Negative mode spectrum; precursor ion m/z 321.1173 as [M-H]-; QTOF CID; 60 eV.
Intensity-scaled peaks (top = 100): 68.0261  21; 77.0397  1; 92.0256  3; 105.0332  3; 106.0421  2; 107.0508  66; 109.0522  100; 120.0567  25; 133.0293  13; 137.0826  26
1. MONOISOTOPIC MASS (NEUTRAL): 322.1241
2. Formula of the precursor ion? C15H15F2N4O2-
3. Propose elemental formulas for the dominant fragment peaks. 137.0826 C6H9N4-; 133.0293 C8H5O2-; 120.0567 C6H6N3-; 109.0522 C4H5N4-; 105.0332 C7H5O-; 92.0256 C4H2N3-; 68.0261 C2H2N3-
4. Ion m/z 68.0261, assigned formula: C2H2N3-
5. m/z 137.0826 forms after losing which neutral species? C9H6F2O2
6. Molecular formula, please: C15H16F2N4O2
7. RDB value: 9
8. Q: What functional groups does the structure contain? amide, benzene ring
9. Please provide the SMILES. C(C(=O)NC1(c2nnc[nH]2)CCC1)c1ccccc1OC(F)F
10. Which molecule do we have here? 2-[2-(difluoromethoxy)phenyl]-N-[1-(4H-1,2,4-triazol-3-yl)cyclobutyl]acetamide
